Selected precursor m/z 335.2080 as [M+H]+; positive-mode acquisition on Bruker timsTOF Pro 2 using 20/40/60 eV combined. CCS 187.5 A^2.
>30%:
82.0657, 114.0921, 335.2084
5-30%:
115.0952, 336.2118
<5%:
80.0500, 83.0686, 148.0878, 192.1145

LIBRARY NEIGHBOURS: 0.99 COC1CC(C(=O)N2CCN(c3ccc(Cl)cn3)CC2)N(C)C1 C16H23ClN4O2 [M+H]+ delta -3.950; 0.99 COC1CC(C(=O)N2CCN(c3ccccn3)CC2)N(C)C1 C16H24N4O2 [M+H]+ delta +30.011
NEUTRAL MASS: 334.2005
CANDIDATE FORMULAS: C17H26N4O3 (+0.7 ppm), C15H31N2O4P (-4.3 ppm), C17H26F4N2 (-7.4 ppm); 19 CHNOPSFCl formulas within 10 ppm
FORMULA: C17H26N4O3
FRAGMENTS: 114.0921 C6H12NO+, 82.0657 C5H8N+
RDBE: 7
GROUPS: amide; methoxy; tertiary amine; pyridine; morpholine; pyrrolidine
SMILES: COC1CC(C(=O)NCc2ccnc(N3CCOCC3)c2)N(C)C1
